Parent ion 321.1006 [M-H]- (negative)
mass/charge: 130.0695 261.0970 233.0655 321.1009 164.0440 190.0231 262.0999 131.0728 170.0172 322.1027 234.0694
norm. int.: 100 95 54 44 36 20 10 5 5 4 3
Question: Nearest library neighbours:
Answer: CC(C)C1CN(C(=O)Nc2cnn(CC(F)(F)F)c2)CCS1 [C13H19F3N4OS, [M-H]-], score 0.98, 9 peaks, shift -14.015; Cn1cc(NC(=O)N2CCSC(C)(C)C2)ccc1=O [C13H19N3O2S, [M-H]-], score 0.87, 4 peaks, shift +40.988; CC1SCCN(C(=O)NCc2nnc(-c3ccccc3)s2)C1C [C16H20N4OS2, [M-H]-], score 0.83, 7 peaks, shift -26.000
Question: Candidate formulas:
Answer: C10H20F2O9 (+1.0 ppm), C12H17F3N4OS (+1.1 ppm), C9H19ClN8OS (-3.8 ppm), C9H15F5N4O3 (+4.5 ppm), C10H11FN10O2 (+8.8 ppm); 60 CHNOPSFCl formulas within 10 ppm
Question: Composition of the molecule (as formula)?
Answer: C12H17F3N4OS
Question: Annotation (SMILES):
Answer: CC1(C)CN(C(=O)Nc2cnn(CC(F)(F)F)c2)CCS1
Question: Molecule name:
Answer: 2,2-dimethyl-N-[1-(2,2,2-trifluoroethyl)-1H-pyrazol-4-yl]thiomorpholine-4-carboxamide
Question: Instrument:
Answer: Bruker timsTOF Pro 2
Question: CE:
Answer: 20 eV
Question: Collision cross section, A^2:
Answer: 174.2
